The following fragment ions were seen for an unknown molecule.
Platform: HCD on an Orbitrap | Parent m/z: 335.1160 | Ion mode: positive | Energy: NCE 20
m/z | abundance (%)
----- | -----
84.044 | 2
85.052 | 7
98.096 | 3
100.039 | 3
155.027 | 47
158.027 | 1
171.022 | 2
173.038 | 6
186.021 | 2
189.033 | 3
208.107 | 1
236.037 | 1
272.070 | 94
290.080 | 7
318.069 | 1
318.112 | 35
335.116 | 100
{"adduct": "[M+Na]+", "precursor_ion": "C18H17FN2NaO2+", "formula": "C18H17FN2O2", "smiles": "c1c(NC(C)=O)cccc1NC(=O)C1(c2ccc(F)cc2)CC1"}
